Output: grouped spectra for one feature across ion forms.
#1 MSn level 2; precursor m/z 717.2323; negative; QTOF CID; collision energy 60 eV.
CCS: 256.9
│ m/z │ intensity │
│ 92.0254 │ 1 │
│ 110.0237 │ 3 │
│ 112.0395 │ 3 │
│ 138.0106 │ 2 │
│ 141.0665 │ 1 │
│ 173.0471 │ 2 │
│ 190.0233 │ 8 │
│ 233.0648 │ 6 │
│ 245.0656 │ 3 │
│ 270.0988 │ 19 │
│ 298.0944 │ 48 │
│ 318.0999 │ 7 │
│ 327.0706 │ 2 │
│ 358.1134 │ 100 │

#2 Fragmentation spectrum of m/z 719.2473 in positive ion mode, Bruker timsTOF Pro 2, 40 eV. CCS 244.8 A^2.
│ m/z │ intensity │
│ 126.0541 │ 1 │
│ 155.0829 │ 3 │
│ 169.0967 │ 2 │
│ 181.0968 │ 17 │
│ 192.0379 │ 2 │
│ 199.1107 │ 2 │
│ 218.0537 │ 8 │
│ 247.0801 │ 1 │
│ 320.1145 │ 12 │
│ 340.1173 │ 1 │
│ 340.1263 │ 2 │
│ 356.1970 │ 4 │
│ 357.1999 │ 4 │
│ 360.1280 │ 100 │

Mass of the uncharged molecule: 359.1198 from 717.2323 as [2M-H]-, 359.1200 from 719.2473 as [2M+H]+.
formula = C14H16F3N5O3
fragments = from the [2M+H]+ precursor, 360.1280 C14H17F3N5O3+, 218.0537 C8H7F3N3O+, 181.0968 C9H13N2O2+
smiles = CNC(=O)C1CC(=O)N(C2CN(C(=O)c3nc[nH]c3C(F)(F)F)C2)C1
